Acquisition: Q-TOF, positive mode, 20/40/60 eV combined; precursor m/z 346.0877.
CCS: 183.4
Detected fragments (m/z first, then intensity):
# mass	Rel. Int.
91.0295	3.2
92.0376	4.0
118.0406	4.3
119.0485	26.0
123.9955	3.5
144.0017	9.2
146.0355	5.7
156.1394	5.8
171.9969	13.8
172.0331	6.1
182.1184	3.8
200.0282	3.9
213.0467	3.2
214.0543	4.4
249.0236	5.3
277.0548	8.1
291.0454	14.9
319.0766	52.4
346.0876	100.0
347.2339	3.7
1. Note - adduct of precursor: [M+H]+
2. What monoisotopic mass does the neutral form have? 345.0793
3. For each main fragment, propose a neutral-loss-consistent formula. 277.0548 C14H11ClFN2O+, 249.0236 C12H7ClFN2O+, 200.0282 C9H8ClFNO+, 172.0331 C8H8ClFN+, 171.9969 C7H4ClFNO+, 144.0017 C6H4ClFN+
4. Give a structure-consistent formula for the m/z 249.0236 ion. C12H7ClFN2O+
5. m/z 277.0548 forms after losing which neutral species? C2H3N3
6. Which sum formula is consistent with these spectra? C16H13ClFN5O
7. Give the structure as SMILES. c1(Cl)ccc(N(CC)C(=O)c2ccnc(-n3cncn3)c2)c(F)c1
